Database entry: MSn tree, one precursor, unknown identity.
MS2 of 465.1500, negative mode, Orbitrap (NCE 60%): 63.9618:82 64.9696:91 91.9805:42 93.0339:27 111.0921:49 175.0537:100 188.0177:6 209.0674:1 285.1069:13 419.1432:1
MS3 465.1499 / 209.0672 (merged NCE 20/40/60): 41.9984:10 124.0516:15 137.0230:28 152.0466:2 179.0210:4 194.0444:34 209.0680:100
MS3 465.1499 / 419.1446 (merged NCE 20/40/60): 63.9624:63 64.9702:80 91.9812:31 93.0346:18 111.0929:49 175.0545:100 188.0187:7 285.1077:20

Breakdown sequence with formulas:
C22H26FN2O6S-, minus C11H14NO6 gives C11H12FNS-
C22H26FN2O6S-, minus CH2O2 gives C21H24FN2O4S-
Adduct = [M+HCOO]-
Formula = C21H25FN2O4S
Smiles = O=C(COc1ccccc1)N1CCC(CNS(=O)(=O)Cc2cccc(F)c2)CC1
